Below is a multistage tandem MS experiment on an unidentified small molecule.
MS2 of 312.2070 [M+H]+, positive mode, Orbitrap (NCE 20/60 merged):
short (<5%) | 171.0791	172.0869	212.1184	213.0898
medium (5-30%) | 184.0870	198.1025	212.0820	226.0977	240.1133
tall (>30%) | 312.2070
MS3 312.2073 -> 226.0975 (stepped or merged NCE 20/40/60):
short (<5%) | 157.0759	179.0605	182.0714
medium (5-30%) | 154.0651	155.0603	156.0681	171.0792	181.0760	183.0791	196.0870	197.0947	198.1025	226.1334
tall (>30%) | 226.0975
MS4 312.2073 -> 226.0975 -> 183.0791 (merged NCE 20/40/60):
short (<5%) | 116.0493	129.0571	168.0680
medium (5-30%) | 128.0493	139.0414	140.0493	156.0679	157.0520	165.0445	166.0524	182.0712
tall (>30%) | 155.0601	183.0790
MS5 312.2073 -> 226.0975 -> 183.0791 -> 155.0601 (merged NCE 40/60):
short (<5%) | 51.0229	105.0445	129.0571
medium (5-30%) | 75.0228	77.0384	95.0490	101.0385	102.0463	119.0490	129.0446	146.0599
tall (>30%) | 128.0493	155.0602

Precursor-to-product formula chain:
C19H26N3O+ -(C6H14)-> C13H12N3O+ -(C2H3O)-> C11H9N3+ -(CH2N)-> C10H7N2+
What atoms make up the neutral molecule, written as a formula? C19H25N3O. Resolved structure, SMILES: CCCCCc1nc(N)c(C#N)c(-c2ccco2)c1CCCC.
